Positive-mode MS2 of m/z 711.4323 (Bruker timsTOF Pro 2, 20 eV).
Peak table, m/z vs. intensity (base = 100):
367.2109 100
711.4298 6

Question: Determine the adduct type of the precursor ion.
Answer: [2M+Na]+
Question: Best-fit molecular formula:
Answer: C19H28N4O2
Question: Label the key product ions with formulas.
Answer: 367.2109 C19H28N4NaO2+
